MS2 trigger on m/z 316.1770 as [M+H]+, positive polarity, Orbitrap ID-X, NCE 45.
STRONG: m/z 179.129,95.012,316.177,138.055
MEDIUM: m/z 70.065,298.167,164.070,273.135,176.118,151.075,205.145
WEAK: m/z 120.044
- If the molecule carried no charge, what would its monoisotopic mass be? 315.1695
- Precursor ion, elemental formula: C16H22N5O2+
- Fragment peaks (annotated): 179.129 C9H15N4+; 138.055 C7H8NO2+; 95.012 C5H3O2+
- m/z 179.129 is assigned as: C9H15N4+
- Which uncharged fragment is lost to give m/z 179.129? C7H7NO2
- Molecular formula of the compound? C16H21N5O2
- Index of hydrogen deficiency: 9
- Functional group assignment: amide; aniline nitrogen; piperazine; furan; pyrimidine
- Elucidated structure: Cc1cc(N(C)C)nc(N2CCN(C(=O)c3ccco3)CC2)n1
- Best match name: 2-[4-(furan-2-carbonyl)piperazin-1-yl]-N,N,6-trimethylpyrimidin-4-amine
